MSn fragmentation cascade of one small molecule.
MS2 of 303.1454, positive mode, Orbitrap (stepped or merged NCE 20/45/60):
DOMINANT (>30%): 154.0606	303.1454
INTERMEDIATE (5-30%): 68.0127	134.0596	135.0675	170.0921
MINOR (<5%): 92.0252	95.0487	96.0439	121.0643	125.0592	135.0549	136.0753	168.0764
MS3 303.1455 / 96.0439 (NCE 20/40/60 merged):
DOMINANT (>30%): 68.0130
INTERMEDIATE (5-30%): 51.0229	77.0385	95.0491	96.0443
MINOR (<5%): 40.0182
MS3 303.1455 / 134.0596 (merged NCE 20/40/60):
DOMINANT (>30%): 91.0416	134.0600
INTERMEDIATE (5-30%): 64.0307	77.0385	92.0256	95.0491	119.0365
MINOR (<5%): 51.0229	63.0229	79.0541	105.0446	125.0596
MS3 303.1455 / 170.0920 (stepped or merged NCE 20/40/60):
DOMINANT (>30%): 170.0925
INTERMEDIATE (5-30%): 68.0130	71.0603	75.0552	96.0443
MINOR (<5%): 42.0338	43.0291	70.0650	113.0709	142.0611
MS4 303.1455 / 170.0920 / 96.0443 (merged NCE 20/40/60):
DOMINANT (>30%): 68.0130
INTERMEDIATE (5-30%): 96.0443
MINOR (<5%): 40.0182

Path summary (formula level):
C15H19N4O3+, minus C7H11N3O2 gives C8H8NO+
C15H19N4O3+, minus C8H7NO gives C7H12N3O2+
Determine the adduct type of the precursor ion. [M+H]+. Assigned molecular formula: C15H18N4O3. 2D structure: CCN(N=Cc1ccc(OC)cc1)c1cc(=O)n(C)c(=O)[nH]1.
